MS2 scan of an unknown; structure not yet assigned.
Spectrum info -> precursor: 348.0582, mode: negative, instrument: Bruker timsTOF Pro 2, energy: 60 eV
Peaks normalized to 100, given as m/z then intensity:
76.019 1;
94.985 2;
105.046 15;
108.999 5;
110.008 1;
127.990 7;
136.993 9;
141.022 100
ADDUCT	[M-H]-
NEUTRAL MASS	349.0652
FORMULA	C16H16ClN3O2S
GROUPS	amide, pyridine, thiophene, aryl chloride
SMILES	Cc1cc(NC(=O)C2CC2)sc1C(=O)N(C)c1ccc(Cl)cn1
NAME	N-(5-chloropyridin-2-yl)-5-cyclopropaneamido-N,3-dimethylthiophene-2-carboxamide
